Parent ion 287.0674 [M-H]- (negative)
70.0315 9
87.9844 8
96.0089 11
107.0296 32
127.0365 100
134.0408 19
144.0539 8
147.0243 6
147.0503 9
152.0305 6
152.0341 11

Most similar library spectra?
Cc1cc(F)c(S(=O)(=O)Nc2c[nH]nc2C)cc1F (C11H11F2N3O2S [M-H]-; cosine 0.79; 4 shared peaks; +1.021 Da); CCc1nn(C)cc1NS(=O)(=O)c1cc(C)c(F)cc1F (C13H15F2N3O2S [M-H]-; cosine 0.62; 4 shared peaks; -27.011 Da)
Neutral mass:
288.0744
Formulas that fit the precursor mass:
C10H8F4N6 (+0.1 ppm), C12H14F2N2O2S (+0.9 ppm), C8H13N6O4P (+3.8 ppm), C15H8N6O (-4.5 ppm), C8H14F2N2O7 (-7.7 ppm); 45 CHNOPSFCl formulas within 10 ppm
Write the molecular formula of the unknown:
C12H14F2N2O2S
Precursor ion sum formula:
C12H13F2N2O2S-
Determine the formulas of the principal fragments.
134.0408 C8H5FN-, 127.0365 C7H5F2-, 107.0296 C7H4F-, 87.9844 C2H2NOS-, 70.0315 C3H4NO-
What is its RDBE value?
6
Tentative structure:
NC(=O)CSCC(=O)NCCc1cccc(F)c1F
Instrument:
Bruker timsTOF Pro 2
CE:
60 eV
Collision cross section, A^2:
161.9
